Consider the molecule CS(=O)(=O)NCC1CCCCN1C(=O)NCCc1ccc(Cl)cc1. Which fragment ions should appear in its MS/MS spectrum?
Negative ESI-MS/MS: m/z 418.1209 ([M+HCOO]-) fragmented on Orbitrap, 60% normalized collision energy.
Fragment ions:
63.9621 : 3 [O2S-]
64.9699 : 4 [HO2S-]
78.9856 : 18 [CH3O2S-]
91.9809 : 12 [CH2NO2S-]
93.9966 : 5 [CH4NO2S-]
191.0861 : 100 [C7H15N2O2S-]
